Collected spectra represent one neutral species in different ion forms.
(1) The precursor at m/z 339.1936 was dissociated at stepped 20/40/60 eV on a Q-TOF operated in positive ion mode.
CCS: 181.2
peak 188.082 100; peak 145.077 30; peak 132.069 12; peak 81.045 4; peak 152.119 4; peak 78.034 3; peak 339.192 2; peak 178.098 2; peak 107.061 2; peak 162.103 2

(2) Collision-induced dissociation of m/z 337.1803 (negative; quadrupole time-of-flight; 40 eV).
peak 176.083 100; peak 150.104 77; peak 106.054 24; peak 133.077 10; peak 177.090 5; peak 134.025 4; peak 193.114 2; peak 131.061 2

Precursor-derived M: 338.1863 from 339.1936 as [M+H]+, 338.1876 from 337.1803 as [M-H]-.
FORMULA: C18H22N6O
FRAGMENTS: from the [M-H]- precursor, 176.083 C9H10N3O-, 150.104 C8H12N3-, 134.025 C5H2N4O-, 133.077 C8H9N2-, 106.054 C6H6N2-
SMILES: O=C(NCCc1cn2ccccc2n1)N1CCCCC1c1cn[nH]c1
